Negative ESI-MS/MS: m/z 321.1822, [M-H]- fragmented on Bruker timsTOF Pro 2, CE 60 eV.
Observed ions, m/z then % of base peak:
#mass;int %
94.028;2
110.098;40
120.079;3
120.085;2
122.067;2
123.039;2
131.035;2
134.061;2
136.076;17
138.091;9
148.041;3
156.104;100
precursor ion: C17H25N2O4-
fragments: 156.104 C8H14NO2-, 138.091 C8H12NO-, 136.076 C8H10NO-, 110.098 C7H12N-
formula: C17H26N2O4
smiles: Cc1noc(C)c1C(C)CC(=O)N1CCCCC1CCC(=O)O
